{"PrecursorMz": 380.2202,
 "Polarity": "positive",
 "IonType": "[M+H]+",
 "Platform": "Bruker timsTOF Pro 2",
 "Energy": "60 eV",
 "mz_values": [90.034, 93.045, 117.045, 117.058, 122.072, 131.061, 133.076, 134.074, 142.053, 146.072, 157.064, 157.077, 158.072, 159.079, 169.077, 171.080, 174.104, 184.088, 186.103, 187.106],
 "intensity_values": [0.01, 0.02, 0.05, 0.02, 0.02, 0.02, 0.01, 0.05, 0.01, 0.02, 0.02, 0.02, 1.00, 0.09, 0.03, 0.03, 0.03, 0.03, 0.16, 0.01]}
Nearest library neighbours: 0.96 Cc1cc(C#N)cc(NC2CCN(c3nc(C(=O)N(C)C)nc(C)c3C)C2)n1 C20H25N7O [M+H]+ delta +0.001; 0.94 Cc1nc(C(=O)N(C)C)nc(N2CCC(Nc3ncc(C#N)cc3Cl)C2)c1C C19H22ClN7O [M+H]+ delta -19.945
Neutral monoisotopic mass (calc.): 379.2121
What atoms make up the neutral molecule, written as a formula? C20H25N7O
Peak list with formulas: 186.103 C11H12N3+, 174.104 C10H12N3+, 158.072 C9H8N3+, 134.074 C7H8N3+, 117.045 C7H5N2+
Mass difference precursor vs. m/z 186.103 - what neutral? C9H14N4O
Which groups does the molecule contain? amide, nitrile, pyridine, pyrrolidine, pyrimidine
SMILES: c1(C)c(C)nc(C(=O)N(C)C)nc1N1CCC(Nc2nc(C)ccc2C#N)C1
